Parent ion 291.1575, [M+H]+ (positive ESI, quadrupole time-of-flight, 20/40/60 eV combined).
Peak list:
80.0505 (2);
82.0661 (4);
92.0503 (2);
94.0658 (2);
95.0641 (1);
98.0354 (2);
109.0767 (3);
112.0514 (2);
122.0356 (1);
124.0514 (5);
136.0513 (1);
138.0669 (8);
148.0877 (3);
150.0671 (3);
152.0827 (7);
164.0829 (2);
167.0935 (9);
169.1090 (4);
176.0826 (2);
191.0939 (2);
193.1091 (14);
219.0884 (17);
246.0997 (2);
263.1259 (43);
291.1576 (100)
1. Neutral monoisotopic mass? 290.1491
2. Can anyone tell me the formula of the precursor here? C13H19N6O2+
3. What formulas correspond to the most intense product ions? 263.1259 C11H15N6O2+, 169.1090 C7H13N4O+, 167.0935 C7H11N4O+, 152.0827 C7H10N3O+, 150.0671 C7H8N3O+, 138.0669 C6H8N3O+, 124.0514 C5H6N3O+, 82.0661 C5H8N+
4. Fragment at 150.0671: C7H8N3O+
5. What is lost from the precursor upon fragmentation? C2H4 (ethylene) to 263.1259
6. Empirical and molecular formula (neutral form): C13H18N6O2
7. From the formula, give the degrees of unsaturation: 8
8. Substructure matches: aniline nitrogen; piperidine; pyrimidine
9. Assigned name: 5-[1-(6-ethoxypyrimidin-4-yl)piperidin-4-yl]-2,3-dihydro-1H-1,2,4-triazol-3-one
10. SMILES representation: CCOc1cc(N2CCC(c3nc(=O)[nH][nH]3)CC2)ncn1
